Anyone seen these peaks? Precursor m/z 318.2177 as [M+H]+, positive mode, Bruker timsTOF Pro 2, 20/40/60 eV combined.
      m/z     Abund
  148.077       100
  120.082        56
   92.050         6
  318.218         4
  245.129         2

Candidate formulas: C18H27N3O2 (+0.3 ppm), C13H28ClN7 (+3.0 ppm), C16H32NO3P (-4.9 ppm), C16H26F3N3 (+8.0 ppm); 11 CHNOPSFCl formulas within 10 ppm
State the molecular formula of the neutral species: C18H27N3O2
What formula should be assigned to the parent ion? C18H28N3O2+
Main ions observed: 148.077 C9H10NO+; 120.082 C8H10N+; 92.050 C6H6N+
Substructures: amide; pyridine; pyrrolidine
What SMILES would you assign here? CCN(CC)C(=O)C1CCCN1C(=O)CCCc1ccccn1
